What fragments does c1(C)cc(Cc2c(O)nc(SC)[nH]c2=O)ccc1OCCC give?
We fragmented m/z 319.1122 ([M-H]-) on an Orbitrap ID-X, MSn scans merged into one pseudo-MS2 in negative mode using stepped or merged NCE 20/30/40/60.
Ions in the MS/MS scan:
{"x": [273.124,319.111,227.119,123.020,230.070,183.056,184.064,229.062,68.998,107.050,159.045,131.050,261.034,78.022,158.061,41.998], "h": [1.00,0.41,0.41,0.28,0.23,0.22,0.16,0.13,0.12,0.11,0.11,0.09,0.07,0.07,0.05,0.05]}
